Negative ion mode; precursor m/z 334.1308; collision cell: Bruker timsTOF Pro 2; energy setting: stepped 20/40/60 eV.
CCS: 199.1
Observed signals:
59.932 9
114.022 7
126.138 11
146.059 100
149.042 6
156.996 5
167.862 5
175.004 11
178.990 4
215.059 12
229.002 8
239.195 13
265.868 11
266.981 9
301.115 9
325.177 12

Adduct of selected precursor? [M-H]-. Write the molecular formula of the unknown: C18H17N5O2. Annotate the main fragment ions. 301.115 C18H13N4O-. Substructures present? amide; benzene ring. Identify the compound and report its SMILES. NC(=O)C(Cc1ccccc1)NC(=O)c1cccc(-n2cncn2)c1.
